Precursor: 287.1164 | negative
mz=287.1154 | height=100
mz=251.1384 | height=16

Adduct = [M+Cl]-
Formula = C13H20N2O3
Smiles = Cc1noc(C)c1C(=O)NCC1(CO)CCCC1
Instrument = Orbitrap ID-X
Collision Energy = 15% (normalized)
